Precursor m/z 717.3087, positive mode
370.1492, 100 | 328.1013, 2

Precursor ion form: [2M+Na]+
Give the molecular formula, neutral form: C16H21N5O4
Give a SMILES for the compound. CCCOC(=O)CCNC(=O)c1cc(=O)n(-c2nc(C)cc(C)n2)[nH]1
Which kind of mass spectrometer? Bruker timsTOF Pro 2
Collision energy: stepped 20/40/60 eV
CCS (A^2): 275.2
